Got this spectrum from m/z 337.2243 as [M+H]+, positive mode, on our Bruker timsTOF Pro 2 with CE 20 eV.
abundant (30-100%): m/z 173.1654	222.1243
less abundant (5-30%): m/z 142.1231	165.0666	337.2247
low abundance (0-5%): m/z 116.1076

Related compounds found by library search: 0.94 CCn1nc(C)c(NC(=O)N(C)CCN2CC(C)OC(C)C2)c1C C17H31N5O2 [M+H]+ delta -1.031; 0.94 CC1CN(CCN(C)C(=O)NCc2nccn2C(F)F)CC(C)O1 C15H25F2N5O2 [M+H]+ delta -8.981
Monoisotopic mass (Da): 336.2161
Candidate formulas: C10H28N10OS (+0.6 ppm), C17H28N4O3 (+2.6 ppm), C17H28F4N2 (-5.5 ppm); 18 CHNOPSFCl formulas within 10 ppm
From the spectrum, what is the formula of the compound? C17H28N4O3
Fragmentation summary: 222.1243 C11H16N3O2+; 173.1654 C9H21N2O+; 165.0666 C8H9N2O2+; 142.1231 C8H16NO+
Enter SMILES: COc1ccc(NC(=O)N(C)CCN2CC(C)OC(C)C2)c(C)n1
Any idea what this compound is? 1-{2-[(2R,6S)-2,6-dimethylmorpholin-4-yl]ethyl}-3-(6-methoxy-2-methylpyridin-3-yl)-1-methylurea
